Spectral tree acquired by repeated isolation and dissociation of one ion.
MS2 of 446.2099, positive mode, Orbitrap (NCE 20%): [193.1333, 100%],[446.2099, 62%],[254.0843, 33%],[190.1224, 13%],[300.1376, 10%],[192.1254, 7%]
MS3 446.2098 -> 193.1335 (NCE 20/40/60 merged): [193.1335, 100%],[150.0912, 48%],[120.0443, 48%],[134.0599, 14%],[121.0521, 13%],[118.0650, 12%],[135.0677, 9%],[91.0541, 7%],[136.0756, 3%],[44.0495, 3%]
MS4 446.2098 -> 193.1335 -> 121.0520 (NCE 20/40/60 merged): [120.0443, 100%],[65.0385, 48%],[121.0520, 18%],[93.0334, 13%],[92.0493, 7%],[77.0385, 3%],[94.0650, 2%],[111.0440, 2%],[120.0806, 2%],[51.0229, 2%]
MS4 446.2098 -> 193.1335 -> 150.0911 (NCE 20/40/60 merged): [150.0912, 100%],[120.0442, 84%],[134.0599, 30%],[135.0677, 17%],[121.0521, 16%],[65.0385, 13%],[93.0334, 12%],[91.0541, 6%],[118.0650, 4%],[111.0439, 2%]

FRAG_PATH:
C23H32N3O4S+ -(C12H15NO3S)-> C11H17N2O+ -(C4H10N)-> C7H7NO+
C23H32N3O4S+ -(C12H15NO3S)-> C11H17N2O+ -(C2H5N)-> C9H12NO+
adduct	[M+H]+
formula	C23H31N3O4S
smiles	COc1ccccc1N1CCN(S(=O)(=O)CCNC(=O)CCCc2ccccc2)CC1
